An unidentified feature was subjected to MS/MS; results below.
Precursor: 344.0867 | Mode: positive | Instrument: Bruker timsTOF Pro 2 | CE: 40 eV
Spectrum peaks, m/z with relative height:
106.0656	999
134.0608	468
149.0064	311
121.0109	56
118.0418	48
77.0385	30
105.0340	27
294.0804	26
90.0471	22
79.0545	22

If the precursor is [M+H]+, then M = 344.0867 - 1.0073 = 343.0794 Da.
Formula: C17H14FN3O2S, +1.0 ppm, RDBE 12 (one of 88 candidates at 10 ppm).
Can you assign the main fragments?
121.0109 C7H5S+, loss of C10H10FN3O2
106.0656 C7H8N+, loss of C10H7FN2O2S
Everything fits c1cccc(F)c1Cc1nnc(SCc2ccc(C(N)=O)cc2)o1, a C17H14FN3O2S molecule.
